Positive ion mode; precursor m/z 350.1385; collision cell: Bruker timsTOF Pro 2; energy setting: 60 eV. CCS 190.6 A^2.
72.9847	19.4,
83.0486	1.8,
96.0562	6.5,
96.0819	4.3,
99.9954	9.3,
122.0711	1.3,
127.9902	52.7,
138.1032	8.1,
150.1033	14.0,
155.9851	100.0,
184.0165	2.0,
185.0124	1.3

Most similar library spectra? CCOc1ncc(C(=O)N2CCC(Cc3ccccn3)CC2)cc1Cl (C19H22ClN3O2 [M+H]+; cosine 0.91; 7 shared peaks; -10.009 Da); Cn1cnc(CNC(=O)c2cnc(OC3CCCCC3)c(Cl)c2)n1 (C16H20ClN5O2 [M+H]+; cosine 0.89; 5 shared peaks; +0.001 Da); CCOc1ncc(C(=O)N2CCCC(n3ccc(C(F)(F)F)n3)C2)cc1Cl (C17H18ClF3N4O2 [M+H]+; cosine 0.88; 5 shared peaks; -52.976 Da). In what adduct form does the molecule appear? [M+H]+. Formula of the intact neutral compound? C16H20ClN5O2. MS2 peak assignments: 155.9851 C6H3ClNO2+; 150.1033 C8H12N3+; 138.1032 C7H12N3+; 127.9902 C5H3ClNO+; 99.9954 C4H3ClN+; 96.0819 C6H10N+; 96.0562 C4H6N3+. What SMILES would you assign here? CCOc1ncc(C(=O)NCc2nnc3n2CCCCC3)cc1Cl.
